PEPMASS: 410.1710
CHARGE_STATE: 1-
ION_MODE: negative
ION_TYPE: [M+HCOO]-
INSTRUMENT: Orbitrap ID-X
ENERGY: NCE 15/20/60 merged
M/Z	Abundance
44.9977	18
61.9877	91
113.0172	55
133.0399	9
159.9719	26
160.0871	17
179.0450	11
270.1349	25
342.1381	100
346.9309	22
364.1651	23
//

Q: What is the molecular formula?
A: C21H23N3O3
Q: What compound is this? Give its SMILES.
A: O=C(NCCn1cc(-c2ccoc2)cn1)C1(c2ccccc2)CCOCC1
